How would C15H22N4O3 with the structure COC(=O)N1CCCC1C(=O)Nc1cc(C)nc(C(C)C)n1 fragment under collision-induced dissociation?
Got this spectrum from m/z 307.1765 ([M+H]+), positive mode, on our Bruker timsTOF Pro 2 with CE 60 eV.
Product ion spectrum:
strong (>30%): 82.0652 [C5H8N+] 84.0810 [C5H10N+] 128.0712 [C6H10NO2+] 136.0875 [C7H10N3+] 137.0950 152.1189 [C8H14N3+]
medium (5-30%): 67.0415 [C4H5N+] 83.0607 [C4H7N2+] 109.0639 162.0669 [C8H8N3O+] 163.0744 178.0983 [C9H12N3O+]
Collision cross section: 177.1
